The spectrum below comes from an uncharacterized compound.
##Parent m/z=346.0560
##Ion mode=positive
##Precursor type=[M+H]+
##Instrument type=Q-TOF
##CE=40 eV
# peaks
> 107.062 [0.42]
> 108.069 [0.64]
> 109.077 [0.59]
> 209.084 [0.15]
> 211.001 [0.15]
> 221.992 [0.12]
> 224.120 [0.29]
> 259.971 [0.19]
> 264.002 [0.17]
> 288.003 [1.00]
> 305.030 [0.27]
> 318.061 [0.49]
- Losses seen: CO (carbon monoxide) to 318.061
- Molecular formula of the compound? C16H16BrN3O
- What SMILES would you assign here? Cc1cc(C(=O)N2CCCc3cc(Br)ccc32)nc(C)n1
